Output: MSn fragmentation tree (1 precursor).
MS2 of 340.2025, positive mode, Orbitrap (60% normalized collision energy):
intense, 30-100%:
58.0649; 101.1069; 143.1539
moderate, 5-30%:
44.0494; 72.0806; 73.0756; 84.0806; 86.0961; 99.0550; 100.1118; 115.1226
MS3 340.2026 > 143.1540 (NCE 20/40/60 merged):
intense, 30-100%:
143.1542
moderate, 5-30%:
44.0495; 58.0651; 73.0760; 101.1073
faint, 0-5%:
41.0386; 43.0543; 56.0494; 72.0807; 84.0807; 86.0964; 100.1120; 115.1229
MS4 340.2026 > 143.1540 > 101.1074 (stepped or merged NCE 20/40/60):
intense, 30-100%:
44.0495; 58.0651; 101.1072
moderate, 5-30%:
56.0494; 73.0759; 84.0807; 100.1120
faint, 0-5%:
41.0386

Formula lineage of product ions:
C17H27FN3O3+ -(C9H8FNO3)-> C8H19N2+ -(C3H6)-> C5H13N2+
1. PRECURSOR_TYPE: [M+H]+
2. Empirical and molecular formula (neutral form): C17H26FN3O3
3. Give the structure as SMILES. COc1cc(F)c(NC(=O)N2CCCN(C(C)C)CC2)cc1OC
